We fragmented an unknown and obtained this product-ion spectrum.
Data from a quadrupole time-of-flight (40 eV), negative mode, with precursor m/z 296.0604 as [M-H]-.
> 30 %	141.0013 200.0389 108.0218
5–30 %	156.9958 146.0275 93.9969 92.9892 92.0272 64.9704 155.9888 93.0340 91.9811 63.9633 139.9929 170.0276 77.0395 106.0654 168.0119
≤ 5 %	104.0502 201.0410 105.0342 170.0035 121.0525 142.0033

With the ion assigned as [M-H]-, the free molecule has mass 296.0604 + 1.0073 = 297.0677.
44 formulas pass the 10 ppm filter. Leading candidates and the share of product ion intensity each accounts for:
C10H16FNO6S -1.9 ppm, 99%
C13H15NO5S +2.0 ppm, 100%
C8H16ClN5O3S +4.8 ppm, 100%
C11H12FN5O2S -6.4 ppm, 100%
Parsimony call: C13H15NO5S (+2.0 ppm, RDBE 7) beats C8H16ClN5O3S, which covers the fragments equally but needs more heteroatom kinds.
Product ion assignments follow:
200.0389 C8H10NO3S-, loss of C5H4O2
156.9958 C6H5O3S-, loss of C7H9NO2
146.0275 C5H8NO2S-, loss of C8H6O3
141.0013 C6H5O2S-, loss of C7H9NO3
108.0218 C6H4O2-, loss of C7H10NO3S
93.9969 CH4NO2S-, loss of C12H10O3
92.9892 CH3NO2S-, loss of C12H11O3
92.0272 C6H4O-, loss of C7H10NO4S
64.9704 HO2S-, loss of C13H13NO3
Annotated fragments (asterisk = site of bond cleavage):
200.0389 *c1ccc(S(=O)(=O)N(*)C)c(OC)c1
146.0275 *S(=O)(=O)N(C)CC#CC
93.9969 *N(C)S(*)(=O)=O
92.9892 *N(C)S(*)(=O)=O
With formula C13H15NO5S, the structure that explains the spectrum is CC#CCN(C)S(=O)(=O)c1ccc(C(=O)O)cc1OC.
